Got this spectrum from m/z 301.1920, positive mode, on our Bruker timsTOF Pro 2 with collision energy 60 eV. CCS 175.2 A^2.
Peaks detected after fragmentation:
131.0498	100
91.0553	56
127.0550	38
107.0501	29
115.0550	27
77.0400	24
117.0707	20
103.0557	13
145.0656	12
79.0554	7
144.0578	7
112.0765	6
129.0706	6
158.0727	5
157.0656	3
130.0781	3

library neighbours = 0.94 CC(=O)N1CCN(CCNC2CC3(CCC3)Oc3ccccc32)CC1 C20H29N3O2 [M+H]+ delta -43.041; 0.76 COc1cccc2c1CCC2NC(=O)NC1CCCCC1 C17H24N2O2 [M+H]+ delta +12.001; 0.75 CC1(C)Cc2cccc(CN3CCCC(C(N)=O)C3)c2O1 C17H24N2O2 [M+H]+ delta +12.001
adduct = [M+H]+
neutral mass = 300.1838
candidate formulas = C13H27F3N2S (+0.1 ppm), C8H25FN8OS (-2.9 ppm), C18H24N2O2 (+3.1 ppm), C15H28N2O2S (-8.1 ppm), C11H21FN8O (+8.3 ppm); 18 CHNOPSFCl formulas within 10 ppm
formula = C18H24N2O2
diagnostic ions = 91.0553 = benzyl/tropylium, 77.0400 = phenyl
smiles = O=C(NCCNC1CC2(CCC2)Oc2ccccc21)C1CC1
name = N-[2-({3,4-dihydrospiro[1-benzopyran-2,1'-cyclobutan]-4-yl}amino)ethyl]cyclopropanecarboxamide
